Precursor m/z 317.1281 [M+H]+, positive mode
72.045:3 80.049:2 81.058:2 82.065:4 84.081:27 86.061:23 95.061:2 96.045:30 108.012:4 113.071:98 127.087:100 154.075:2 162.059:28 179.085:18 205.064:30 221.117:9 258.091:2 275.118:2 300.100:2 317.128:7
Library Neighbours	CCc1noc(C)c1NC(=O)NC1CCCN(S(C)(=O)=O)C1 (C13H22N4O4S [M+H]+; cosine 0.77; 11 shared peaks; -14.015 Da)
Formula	C12H20N4O4S
Smiles	Cc1noc(C)c1NC(=O)NCC1CCCN1S(C)(=O)=O
Instrument	Bruker timsTOF Pro 2
Collision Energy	20/40/60 eV combined
Ccs	168.3
